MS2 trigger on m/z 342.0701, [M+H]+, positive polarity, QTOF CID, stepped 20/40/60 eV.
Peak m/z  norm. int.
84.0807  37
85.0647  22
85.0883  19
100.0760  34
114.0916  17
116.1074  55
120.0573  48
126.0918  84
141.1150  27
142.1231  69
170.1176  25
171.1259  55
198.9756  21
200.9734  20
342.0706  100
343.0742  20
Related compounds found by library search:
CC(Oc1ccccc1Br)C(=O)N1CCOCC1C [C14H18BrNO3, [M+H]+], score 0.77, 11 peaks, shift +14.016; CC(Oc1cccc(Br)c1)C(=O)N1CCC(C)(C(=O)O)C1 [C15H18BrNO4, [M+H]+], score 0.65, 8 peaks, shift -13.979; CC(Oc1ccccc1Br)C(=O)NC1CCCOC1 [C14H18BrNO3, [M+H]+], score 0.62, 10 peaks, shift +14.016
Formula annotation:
C15H20BrNO3
Which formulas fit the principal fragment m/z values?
171.1259 C9H17NO2+, 142.1231 C8H16NO+, 126.0918 C7H12NO+, 120.0573 C8H8O+, 116.1074 C6H14NO+
Molecular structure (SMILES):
COCC1CCN(C(=O)C(C)Oc2cccc(Br)c2)C1
